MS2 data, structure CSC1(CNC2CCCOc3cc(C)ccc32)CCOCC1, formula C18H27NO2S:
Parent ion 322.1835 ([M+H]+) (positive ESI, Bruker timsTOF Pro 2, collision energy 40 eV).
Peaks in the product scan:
big peaks (over 30%): 161.097 [C11H13O+]
mid-size peaks (5 to 30%): 105.071 [C8H9+], 121.066 [C8H9O+], 133.102 [C10H13+], 146.074 [C10H10O+]
small peaks (up to 5%): 133.066 [C9H9O+], 143.086 [C11H11+]
